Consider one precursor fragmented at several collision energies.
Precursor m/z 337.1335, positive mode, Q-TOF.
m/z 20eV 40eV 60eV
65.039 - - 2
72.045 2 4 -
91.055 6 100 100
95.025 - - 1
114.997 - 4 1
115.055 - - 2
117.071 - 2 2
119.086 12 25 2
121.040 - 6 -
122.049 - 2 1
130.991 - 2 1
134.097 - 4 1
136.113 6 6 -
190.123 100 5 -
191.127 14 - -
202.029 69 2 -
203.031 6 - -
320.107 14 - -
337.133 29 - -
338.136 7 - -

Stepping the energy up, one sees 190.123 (C12H16NO+) lose its lead to 91.055 (C7H7+).
Adduct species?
[M+H]+
Fragment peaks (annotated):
320.107 C15H18N3O3S+; 190.123 C12H16NO+; 119.086 C9H11+; 91.055 C7H7+
Formula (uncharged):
C15H20N4O3S
Which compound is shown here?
N-(2-phenylpropyl)-3-(4-sulfamoyl-1H-pyrazol-1-yl)propanamide
Canonical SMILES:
CC(CNC(=O)CCn1cc(S(N)(=O)=O)cn1)c1ccccc1
